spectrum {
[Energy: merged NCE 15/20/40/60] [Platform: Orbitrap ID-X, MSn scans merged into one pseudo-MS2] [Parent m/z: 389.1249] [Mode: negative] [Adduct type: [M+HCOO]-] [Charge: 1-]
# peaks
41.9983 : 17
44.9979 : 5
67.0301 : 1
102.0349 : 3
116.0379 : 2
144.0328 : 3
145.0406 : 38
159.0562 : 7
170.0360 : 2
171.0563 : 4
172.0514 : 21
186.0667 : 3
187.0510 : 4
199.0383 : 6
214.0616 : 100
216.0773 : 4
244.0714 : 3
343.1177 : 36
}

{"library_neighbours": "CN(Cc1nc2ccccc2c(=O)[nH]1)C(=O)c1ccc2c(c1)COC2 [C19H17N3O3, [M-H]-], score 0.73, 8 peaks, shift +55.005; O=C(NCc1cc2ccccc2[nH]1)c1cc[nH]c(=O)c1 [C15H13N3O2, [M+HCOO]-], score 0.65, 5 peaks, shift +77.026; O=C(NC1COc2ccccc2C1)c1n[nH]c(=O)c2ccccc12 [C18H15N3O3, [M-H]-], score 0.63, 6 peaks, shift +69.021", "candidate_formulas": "C16H21FO7 (-1.3 ppm), C20H16N4O2 (-1.8 ppm), C15H16F4N4O (+2.0 ppm), C11H18FN8O2P (-2.1 ppm); 37 CHNOPSFCl formulas within 5 ppm", "formula": "C20H16N4O2", "groups": "lactam, benzene ring, indole, pyrimidine", "name": "Glyantrypine", "smiles": "O=C1NCc2nc3ccccc3c(=O)n2C1Cc1c[nH]c2ccccc12", "main_genus": "Aspergillus"}
